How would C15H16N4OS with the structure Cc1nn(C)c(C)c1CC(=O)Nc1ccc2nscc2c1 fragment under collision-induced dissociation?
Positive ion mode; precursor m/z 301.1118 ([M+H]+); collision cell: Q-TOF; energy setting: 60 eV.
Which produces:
- 67.042 (0.02)
- 68.049 (0.03)
- 82.065 (0.25)
- 94.066 (0.03) "C6H8N+"
- 109.077 (0.04) "C6H9N2+"
- 123.092 (1.00) "C7H11N2+"
- 134.006 (0.05) "C7H4NS+"
- 151.033 (0.07) "C7H7N2S+"
Ion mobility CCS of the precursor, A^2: 178.2
